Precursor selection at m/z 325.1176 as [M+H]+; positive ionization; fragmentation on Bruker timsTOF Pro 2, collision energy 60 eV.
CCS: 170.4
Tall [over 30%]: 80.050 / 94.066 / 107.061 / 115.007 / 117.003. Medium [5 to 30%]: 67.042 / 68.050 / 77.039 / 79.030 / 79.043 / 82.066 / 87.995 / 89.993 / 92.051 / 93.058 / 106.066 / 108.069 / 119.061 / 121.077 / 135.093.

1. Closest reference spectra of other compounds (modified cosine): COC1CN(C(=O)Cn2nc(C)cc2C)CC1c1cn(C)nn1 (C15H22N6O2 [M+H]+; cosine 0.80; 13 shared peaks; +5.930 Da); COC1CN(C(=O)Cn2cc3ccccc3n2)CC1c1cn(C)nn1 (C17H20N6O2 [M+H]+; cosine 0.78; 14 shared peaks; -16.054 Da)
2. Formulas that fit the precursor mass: C13H17ClN6O2 (+0.5 ppm), C10H18ClFN6O3 (-3.0 ppm), C16H13FN6O (-9.8 ppm); 62 CHNOPSFCl formulas within 10 ppm
3. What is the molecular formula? C13H17ClN6O2
4. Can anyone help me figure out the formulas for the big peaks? 121.077 C7H9N2+; 115.007 C4H4ClN2+; 107.061 C6H7N2+; 94.066 C6H8N+; 80.050 C5H6N+
5. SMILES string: COC1CN(C(=O)Cn2cc(Cl)cn2)CC1c1cn(C)nn1
